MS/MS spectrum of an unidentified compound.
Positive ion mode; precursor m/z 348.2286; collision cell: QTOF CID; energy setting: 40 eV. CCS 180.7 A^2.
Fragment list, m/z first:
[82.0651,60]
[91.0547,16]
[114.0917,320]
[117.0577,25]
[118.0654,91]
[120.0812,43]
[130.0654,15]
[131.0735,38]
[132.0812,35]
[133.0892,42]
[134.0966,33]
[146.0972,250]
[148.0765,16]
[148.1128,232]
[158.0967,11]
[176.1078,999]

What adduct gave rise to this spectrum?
[M+H]+
Formula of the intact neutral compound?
C19H29N3O3
Translate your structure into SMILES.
C1(COC)(C(=O)N(C)Cc2ccccc2N2CCOCC2)CCCN1
